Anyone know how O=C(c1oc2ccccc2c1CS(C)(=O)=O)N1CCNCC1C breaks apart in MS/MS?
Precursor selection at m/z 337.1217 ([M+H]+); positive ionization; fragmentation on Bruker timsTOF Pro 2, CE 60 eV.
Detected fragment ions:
dominant, > 30 %: 159.0448 [C10H7O2+] / 103.0552 [C8H7+]
intermediate, 5–30 %: 131.0501 [C9H7O+] / 115.0549 [C9H7+] / 98.0845 [C5H10N2+] / 97.0774 [C5H9N2+] / 77.0398 [C6H5+]
minor, ≤ 5 %: 175.0399 / 156.0028 / 147.0452 [C9H7O2+] / 102.0474 [C8H6+] / 91.0551 [C7H7+] / 83.0616 [C4H7N2+]
